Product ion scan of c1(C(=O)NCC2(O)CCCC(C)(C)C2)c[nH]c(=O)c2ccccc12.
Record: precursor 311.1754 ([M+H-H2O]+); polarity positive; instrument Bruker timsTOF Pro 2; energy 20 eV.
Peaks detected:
- Big peaks, >30%: 140.145 [C9H18N+] 172.040 [C10H6NO2+] 311.176 [C19H23N2O2+]
- Mid-size peaks, 5-30%: 123.118 [C9H15+] 189.066 [C10H9N2O2+]
Collision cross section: 183.1
